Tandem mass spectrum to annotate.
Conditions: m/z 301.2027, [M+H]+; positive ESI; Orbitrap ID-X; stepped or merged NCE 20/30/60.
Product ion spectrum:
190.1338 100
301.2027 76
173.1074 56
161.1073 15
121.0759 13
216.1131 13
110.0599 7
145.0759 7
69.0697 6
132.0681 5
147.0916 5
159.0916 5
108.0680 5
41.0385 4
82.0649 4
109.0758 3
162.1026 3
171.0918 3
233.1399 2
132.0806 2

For [M+H]+ the neutral molecule weighs 301.2027 - 1.0073 = 300.1954.
There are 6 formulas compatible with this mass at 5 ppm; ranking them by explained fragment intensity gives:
C17H24N4O +1.4 ppm, 100%
C14H25FN4O2 -2.4 ppm, 16%
C15H29N2O2P -4.1 ppm, 16%
C16H29ClN2O -4.7 ppm, 11%
C9H26ClFN8 +0.4 ppm, 7%
Most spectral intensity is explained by C17H24N4O; it sits at +1.4 ppm with RDBE 8.
Fragment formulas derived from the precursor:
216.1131 C12H14N3O+, loss of C5H11N
190.1338 C11H16N3+, loss of C6H9NO
173.1074 C11H13N2+, loss of C6H12N2O
161.1073 C10H13N2+, loss of C7H12N2O
145.0759 C9H9N2+, loss of C8H16N2O
121.0759 C7H9N2+, loss of C10H16N2O
110.0599 C6H8NO+, loss of C11H17N3
Note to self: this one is CC(NC(=O)N1Cc2cccnc2N2CCCC2C1)C1CC1, C17H24N4O.
